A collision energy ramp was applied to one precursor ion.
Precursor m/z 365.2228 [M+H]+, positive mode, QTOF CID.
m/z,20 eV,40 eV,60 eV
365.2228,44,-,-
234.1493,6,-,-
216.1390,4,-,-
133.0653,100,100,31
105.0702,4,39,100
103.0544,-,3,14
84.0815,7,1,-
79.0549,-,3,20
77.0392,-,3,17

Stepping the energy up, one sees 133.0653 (C9H9O+) lose its lead to 105.0702 (C8H9+).
{"fragments": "133.0653 C9H9O+, 105.0702 C8H9+, 103.0544 C8H7+, 77.0392 C6H5+", "formula": "C23H28N2O2", "smiles": "Cc1cccc(C(=O)N2CCC(C)(NC(=O)c3cccc(C)c3C)C2)c1C", "name": "N-[1-(2,3-dimethylbenzoyl)-3-methylpyrrolidin-3-yl]-2,3-dimethylbenzamide"}
